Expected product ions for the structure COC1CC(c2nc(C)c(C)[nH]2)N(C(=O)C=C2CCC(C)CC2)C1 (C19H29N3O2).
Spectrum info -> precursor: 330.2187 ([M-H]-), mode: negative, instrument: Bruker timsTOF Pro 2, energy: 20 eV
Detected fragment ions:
298.1933 ... 100; 162.1034 ... 53; 330.2193 ... 36; 194.1297 ... 24; 135.0922 ... 8; 133.0765 ... 3; 152.1074 ... 2
Ion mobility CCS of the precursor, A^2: 185.9
